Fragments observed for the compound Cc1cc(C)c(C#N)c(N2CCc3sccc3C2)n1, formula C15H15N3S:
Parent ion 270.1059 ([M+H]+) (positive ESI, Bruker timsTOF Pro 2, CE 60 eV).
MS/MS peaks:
77.0392 [97]
78.0381 [12]
79.0548 [19]
89.0392 [2]
91.0420 [3]
93.0452 [5]
97.0113 [4]
102.0345 [4]
104.0499 [100]
105.0492 [12]
106.0656 [11]
111.0267 [4]
116.0500 [4]
117.0451 [2]
118.0530 [10]
123.0268 [10]
131.0607 [68]
133.0767 [18]
160.0872 [39]
